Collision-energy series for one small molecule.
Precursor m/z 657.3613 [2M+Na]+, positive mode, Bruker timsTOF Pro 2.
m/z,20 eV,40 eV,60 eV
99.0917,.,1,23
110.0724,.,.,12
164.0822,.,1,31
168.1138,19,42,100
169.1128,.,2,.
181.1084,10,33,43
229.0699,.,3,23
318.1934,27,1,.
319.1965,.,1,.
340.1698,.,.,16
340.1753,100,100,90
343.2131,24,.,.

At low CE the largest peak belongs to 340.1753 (C16H23N5NaO2+); by high CE, 168.1138 (C8H14N3O+) is largest.
Fragments	340.1753 C16H23N5NaO2+, 229.0699 C9H10N4NaO2+, 181.1084 C8H13N4O+, 168.1138 C8H14N3O+, 164.0822 C8H10N3O+, 110.0724 C5H8N3+, 99.0917 C5H11N2+
Formula	C16H23N5O2
Smiles	Cn1cc(N2CCC(NC(=O)NCC3CC=CCC3)C2=O)cn1
Name	1-[(cyclohex-3-en-1-yl)methyl]-3-[1-(1-methyl-1H-pyrazol-4-yl)-2-oxopyrrolidin-3-yl]urea
